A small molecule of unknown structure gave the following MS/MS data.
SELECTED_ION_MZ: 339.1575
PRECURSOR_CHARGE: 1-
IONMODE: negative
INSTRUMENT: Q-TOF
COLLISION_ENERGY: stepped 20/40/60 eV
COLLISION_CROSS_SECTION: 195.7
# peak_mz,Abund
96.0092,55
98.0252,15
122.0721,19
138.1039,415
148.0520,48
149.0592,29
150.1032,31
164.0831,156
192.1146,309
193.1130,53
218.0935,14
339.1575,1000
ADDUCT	[M-H]-
FORMULA	C17H20N6O2
SMILES	CC(C)(C)c1cc(NC(=O)CCc2nc(-c3cccnc3)no2)[nH]n1
